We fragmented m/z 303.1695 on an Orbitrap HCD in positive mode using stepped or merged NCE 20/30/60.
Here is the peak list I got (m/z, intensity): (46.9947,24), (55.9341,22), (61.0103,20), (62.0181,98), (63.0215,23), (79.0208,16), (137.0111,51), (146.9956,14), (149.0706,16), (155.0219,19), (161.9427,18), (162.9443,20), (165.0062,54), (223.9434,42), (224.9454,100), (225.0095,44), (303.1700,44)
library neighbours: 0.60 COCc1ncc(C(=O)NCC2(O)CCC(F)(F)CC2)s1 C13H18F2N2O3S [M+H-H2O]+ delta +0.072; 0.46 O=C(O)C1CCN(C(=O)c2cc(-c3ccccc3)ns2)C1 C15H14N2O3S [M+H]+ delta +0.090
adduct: [M]+
neutral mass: 303.1695
formula: C15H21N5O2
smiles: n1cc(CN(C)C(=O)Nc2nc(C)c(C)o2)cnc1C(C)C
